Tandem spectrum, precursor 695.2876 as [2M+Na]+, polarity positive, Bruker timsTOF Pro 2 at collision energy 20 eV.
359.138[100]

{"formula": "C17H21FN2O4"}
